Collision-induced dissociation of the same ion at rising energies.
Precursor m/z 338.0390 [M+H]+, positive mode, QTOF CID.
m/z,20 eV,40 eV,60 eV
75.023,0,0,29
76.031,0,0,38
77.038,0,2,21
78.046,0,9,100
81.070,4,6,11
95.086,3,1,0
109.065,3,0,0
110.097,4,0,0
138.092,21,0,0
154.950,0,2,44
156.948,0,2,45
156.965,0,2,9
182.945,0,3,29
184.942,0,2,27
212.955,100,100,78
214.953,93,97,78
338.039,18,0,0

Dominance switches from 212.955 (C8H6BrO2+) to 78.046 (C6H6+) across the collision energy range.
{"formula": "C15H16BrNO3", "smiles": "O=C(NCc1cc(Br)c2c(c1)OCO2)C1CC=CCC1"}
